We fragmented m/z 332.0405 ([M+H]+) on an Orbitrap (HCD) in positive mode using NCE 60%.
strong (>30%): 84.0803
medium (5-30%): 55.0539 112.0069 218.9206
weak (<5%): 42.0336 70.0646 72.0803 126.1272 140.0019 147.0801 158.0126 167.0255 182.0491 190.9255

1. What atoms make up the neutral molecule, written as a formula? C14H19BrClNO
2. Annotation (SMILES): Clc1cc(Br)ccc1OCCCCN1CCCC1
3. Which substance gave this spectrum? 1-[4-(4-bromo-2-chlorophenoxy)butyl]pyrrolidine
